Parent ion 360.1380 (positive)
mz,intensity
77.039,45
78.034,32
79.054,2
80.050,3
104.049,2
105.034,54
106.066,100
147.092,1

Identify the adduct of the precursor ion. [M+H]+. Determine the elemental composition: C18H21N3O3S. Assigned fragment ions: 106.066 C7H8N+; 105.034 C7H5O+; 80.050 C5H6N+; 78.034 C5H4N+; 77.039 C6H5+. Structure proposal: CC(c1ccccn1)N(C)S(=O)(=O)C1CN(C(=O)c2ccccc2)C1. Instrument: Bruker timsTOF Pro 2. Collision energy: 60 eV. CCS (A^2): 177.0.
